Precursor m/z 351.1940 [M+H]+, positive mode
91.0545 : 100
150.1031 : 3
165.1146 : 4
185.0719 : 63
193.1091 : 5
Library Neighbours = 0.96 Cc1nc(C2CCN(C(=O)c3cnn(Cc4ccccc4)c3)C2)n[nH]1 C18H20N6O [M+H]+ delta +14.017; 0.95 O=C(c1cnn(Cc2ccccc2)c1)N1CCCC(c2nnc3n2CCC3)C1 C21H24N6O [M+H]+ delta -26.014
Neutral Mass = 350.1855
Formula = C19H22N6O
Precursor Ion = C19H23N6O+
Fragments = 193.1091 C9H13N4O+; 185.0719 C11H9N2O+; 165.1146 C8H13N4+; 91.0545 C7H7+
Diagnostic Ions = 91.0545 = benzyl/tropylium
Rdbe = 12
Smiles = Cc1nc(C2CCCCN2C(=O)c2cnn(Cc3ccccc3)c2)n[nH]1
Instrument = Bruker timsTOF Pro 2
Collision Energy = 40 eV
Ccs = 189.1
